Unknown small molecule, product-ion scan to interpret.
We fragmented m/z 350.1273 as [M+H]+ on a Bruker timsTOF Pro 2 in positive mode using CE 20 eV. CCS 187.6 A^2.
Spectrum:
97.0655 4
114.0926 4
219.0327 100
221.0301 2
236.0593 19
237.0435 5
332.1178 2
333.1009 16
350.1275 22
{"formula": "C17H20ClN3O3", "groups": "amide; alcohol; benzene ring; pyrazole; aryl chloride", "smiles": "Cc1c(C(=O)NC2(CO)CCOCC2)cnn1-c1cccc(Cl)c1"}
